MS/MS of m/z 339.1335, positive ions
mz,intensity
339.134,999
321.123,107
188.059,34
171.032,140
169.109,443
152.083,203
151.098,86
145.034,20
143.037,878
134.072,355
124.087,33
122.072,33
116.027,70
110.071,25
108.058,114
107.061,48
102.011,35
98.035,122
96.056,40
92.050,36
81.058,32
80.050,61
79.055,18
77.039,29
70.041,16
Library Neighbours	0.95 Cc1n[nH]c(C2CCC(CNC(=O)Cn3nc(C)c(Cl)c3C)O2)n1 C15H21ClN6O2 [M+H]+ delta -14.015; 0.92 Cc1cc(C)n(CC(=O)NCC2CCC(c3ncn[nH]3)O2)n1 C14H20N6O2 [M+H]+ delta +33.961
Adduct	[M+H]+
Neutral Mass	338.1258
Formula	C14H19ClN6O2
Fragments	171.032 C7H8ClN2O+, 169.109 C7H13N4O+, 152.083 C7H10N3O+, 143.037 C6H8ClN2+, 134.072 C7H8N3+
Smiles	N(CC1CCC(c2ncn[nH]2)O1)C(=O)Cn1nc(C)c(Cl)c1C
Instrument	Bruker timsTOF Pro 2
Collision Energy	stepped 20/40/60 eV
Ccs	179.7
